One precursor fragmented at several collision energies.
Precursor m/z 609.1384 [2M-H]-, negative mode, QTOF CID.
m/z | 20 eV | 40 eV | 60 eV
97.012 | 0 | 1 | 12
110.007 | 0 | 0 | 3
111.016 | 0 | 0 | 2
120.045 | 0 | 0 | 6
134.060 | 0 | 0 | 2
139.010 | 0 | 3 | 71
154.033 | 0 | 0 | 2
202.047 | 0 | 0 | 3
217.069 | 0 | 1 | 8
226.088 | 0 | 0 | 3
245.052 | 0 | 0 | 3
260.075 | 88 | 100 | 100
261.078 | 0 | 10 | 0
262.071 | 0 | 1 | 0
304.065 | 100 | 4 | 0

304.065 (C15H14NO4S-) rules the low-energy spectrum, and 260.075 (C14H14NO2S-) rules the high-energy one.
1. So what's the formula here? C15H15NO4S
2. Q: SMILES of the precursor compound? COc1ccc(C(NC(=O)Cc2ccsc2)C(=O)O)cc1
